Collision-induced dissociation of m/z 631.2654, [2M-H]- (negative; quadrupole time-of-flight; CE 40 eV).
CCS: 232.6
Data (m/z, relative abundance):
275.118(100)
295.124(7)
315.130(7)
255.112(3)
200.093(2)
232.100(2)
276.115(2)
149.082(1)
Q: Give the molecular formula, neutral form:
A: C11H15F3N8
Q: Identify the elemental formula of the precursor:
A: C22H29F6N16-
Q: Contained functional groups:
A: tertiary amine; piperidine; trifluoromethyl
Q: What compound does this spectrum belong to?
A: 2-(1H-1,2,4-triazol-3-yl)-1-{[1-(2,2,2-trifluoroethyl)-1H-1,2,3,4-tetrazol-5-yl]methyl}piperidine
Q: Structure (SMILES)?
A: n1nnc(CN2CCCCC2c2nc[nH]n2)n1CC(F)(F)F
